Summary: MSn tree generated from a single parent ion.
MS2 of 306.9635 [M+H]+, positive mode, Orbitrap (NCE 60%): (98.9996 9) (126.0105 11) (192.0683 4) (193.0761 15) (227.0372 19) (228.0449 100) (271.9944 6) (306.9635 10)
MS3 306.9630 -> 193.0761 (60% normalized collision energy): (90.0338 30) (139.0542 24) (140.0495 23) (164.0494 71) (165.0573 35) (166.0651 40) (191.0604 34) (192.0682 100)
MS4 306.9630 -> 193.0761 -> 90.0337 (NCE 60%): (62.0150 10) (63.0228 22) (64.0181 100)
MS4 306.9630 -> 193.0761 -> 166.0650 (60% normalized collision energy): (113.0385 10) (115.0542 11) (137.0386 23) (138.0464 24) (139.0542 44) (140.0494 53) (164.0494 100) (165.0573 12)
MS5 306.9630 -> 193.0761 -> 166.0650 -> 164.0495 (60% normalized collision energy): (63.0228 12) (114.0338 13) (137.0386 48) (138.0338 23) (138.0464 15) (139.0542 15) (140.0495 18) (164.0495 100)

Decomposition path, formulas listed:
C13H9BrClN2+ -(BrCl)-> C13H9N2+ -(CHN)-> C12H8N+ -(H2)-> C12H6N+
FORMULA	C13H8BrClN2
SMILES	c1(Br)cccc(-c2nc3ccc(Cl)cc3[nH]2)c1
